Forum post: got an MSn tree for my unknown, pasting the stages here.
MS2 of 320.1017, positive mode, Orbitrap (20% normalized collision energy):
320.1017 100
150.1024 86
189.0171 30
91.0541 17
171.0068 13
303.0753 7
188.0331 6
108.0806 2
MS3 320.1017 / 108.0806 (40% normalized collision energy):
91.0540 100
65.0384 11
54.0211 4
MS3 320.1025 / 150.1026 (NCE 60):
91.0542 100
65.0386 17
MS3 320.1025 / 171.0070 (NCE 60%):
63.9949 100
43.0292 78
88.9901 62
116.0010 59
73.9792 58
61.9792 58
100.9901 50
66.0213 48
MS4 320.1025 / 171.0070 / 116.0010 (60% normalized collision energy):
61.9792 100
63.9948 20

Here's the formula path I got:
C13H15ClN7O+, minus C5H3ClN4O gives C8H12N3+
C13H15ClN7O+, minus C8H11N3 gives C5H4ClN4O+, minus C2HNO gives C3H3ClN3+
{"adduct": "[M+H]+", "formula": "C13H14ClN7O", "class": "Organoheterocyclic compounds > Diazines > Pyrazines", "smiles": "NC(=NCc1ccccc1)NC(=O)c1nc(Cl)c(N)nc1N", "name": "Benzamil"}
